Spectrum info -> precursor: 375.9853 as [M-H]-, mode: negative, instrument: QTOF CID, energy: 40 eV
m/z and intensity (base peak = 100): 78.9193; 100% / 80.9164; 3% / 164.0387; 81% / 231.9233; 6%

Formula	C13H16BrNO5S
Smiles	Cc1c(C(=O)O)cc(Br)cc1S(=O)(=O)N1CCOC(C)C1
